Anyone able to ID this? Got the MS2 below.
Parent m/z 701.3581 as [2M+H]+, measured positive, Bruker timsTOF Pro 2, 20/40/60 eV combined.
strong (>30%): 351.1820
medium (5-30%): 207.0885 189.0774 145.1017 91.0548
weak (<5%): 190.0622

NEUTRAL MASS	350.1743
PRECURSOR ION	C40H45N8O4+
FRAGMENTS	351.1820 C20H23N4O2+; 207.0885 C9H11N4O2+; 190.0622 C9H8N3O2+; 189.0774 C9H9N4O+; 145.1017 C11H13+; 91.0548 C7H7+
FORMULA	C20H22N4O2
RDBE	12
GROUPS	amide; benzene ring; pyridine; pyrazole
SMILES	Cc1cc(C(=O)NCC2(c3ccccc3)CCC2)c2c(=O)[nH]n(C)c2n1
NAME	1,6-dimethyl-3-oxo-N-[(1-phenylcyclobutyl)methyl]-1H,2H,3H-pyrazolo[3,4-b]pyridine-4-carboxamide
